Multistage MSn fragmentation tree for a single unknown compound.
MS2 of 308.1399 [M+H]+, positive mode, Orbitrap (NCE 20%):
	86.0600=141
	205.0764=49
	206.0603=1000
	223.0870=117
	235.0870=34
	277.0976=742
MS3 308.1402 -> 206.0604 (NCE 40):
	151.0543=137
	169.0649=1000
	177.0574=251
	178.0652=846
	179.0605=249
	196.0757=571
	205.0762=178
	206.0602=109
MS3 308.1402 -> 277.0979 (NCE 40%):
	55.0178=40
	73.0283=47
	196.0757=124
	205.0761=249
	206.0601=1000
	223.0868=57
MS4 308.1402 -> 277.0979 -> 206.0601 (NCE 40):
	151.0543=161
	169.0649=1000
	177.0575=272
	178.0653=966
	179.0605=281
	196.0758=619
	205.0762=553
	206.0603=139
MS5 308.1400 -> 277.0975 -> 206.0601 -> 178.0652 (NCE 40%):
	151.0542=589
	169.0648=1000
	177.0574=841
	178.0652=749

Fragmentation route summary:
C18H18N3O2+ -(C4H10N2O)-> C14H8NO+
C18H18N3O2+ -(CH5N)-> C17H13N2O2+ -(C3H5NO)-> C14H8NO+ -(CO)-> C13H8N+
Formula	C18H17N3O2
Smiles	c1ccc(-c2ccccc2C#N)c(C(=O)NCCC(=O)NC)c1
